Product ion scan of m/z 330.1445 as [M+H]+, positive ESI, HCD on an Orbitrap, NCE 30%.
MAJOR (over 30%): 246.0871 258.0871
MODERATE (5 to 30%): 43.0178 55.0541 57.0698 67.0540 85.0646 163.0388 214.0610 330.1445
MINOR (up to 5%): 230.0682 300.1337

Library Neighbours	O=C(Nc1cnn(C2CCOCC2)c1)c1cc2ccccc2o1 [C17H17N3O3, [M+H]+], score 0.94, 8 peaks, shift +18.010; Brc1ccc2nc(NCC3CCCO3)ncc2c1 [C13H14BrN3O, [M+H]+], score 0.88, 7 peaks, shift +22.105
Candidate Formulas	C17H19N3O4 (-1.0 ppm), C12H20ClN7O2 (+1.6 ppm), C11H20N7O3P (+2.1 ppm), C11H25Cl2N5O2 (-4.0 ppm); 23 CHNOPSFCl formulas within 5 ppm
Formula	C17H19N3O4
Groups	ester, amide, methoxy, benzene ring, pyrazole
Smiles	COC(=O)c1ccc(C(=O)Nc2cnn(C3CCOCC3)c2)cc1
